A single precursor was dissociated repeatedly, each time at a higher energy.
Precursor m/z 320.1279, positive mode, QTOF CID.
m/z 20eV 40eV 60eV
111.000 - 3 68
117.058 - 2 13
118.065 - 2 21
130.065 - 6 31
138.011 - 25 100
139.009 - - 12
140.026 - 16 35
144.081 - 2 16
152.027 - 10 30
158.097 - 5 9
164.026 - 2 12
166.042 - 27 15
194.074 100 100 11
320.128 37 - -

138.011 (C7H5ClN+) becomes the base peak at high energy, while 194.074 (C11H13ClN+) holds that role at low energy.
Adduct: [M+H]+
Fragments: 194.074 C11H13ClN+; 166.042 C9H9ClN+; 164.026 C9H7ClN+; 152.027 C8H7ClN+; 144.081 C10H10N+; 140.026 C7H7ClN+; 138.011 C7H5ClN+; 130.065 C9H8N+
Formula: C15H18ClN5O
Smiles: Cc1n[nH]nc1C(=O)NC1CCCN(c2ccccc2Cl)C1
